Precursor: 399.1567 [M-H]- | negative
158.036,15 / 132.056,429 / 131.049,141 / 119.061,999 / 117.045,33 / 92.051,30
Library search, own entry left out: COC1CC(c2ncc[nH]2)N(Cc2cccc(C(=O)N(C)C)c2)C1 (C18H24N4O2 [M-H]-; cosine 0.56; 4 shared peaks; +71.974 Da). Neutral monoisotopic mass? 400.1648. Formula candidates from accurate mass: C15H30Cl2N4O4 (-1.1 ppm), C22H20N6O2 (-2.0 ppm), C19H21FN6O3 (-4.8 ppm), C18H26ClFN4O3 (-9.4 ppm); 123 CHNOPSFCl formulas within 10 ppm. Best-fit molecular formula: C22H20N6O2. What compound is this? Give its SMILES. O=C(Nc1ccccc1)Nc1ccc(-c2noc(C3CCc4cn[nH]c4C3)n2)cc1. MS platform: Bruker timsTOF Pro 2. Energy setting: 40 eV. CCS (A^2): 223.5.
